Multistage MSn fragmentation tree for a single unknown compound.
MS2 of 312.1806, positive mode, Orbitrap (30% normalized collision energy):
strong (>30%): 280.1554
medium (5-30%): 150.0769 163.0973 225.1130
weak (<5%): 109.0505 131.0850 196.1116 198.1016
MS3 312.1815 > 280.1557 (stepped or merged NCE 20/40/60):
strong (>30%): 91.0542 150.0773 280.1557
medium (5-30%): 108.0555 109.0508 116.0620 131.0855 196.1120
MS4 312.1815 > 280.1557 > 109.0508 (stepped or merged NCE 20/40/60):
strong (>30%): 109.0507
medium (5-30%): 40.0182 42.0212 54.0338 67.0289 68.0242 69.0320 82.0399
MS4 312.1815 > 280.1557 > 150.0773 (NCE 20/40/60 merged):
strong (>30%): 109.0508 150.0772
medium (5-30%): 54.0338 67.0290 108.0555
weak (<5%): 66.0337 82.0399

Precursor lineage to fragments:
C17H22N5O+ -(CH4O)-> C16H18N5+ -(C10H10)-> C6H8N5+
1. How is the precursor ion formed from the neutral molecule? [M+H]+
2. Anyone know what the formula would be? C17H21N5O
3. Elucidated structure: CCC(CNc1cc(C)nc2ncnn12)(OC)c1ccccc1
